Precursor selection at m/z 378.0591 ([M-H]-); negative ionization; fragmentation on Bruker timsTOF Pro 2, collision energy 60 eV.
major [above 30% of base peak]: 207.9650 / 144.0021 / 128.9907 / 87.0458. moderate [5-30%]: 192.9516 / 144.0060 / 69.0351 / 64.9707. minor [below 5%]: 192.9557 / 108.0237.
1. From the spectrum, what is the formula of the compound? C15H19ClFNO5S
2. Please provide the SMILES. CC(C)(C(=O)O)C1(O)CCN(S(=O)(=O)c2cc(F)cc(Cl)c2)CC1
